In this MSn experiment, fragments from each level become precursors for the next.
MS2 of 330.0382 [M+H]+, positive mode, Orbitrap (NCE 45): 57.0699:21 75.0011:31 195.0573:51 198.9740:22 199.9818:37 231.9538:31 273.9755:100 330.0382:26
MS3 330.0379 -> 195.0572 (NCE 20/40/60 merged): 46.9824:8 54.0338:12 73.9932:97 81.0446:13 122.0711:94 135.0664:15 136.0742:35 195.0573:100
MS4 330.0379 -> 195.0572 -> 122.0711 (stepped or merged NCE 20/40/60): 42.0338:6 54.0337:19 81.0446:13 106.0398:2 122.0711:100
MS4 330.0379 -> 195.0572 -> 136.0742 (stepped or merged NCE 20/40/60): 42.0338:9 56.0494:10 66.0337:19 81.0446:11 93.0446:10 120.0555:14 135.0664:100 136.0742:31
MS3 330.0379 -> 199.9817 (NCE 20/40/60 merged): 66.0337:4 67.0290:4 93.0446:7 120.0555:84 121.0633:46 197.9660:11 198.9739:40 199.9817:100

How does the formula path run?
C11H17BrN5S+ -(C4H8Br)-> C7H9N5S+ -(CHNS)-> C6H8N4+
- Predicted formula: C11H16BrN5S
- Structural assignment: Cc1c(Br)c(-c2nnc(NCC(C)C)s2)nn1C
